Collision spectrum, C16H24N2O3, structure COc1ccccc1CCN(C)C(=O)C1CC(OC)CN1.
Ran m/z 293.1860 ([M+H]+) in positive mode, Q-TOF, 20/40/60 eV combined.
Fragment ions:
tall (30-100%): [68.050 [C4H6N+], 100.076 [C5H10NO+], 135.081 [C9H11O+], 166.123 [C10H16NO+], 293.186 [C16H25N2O3+]]
medium (5-30%): [77.039 [C6H5+], 79.055 [C6H7+], 103.055 [C8H7+], 105.070 [C8H9+]]
Collision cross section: 164.4
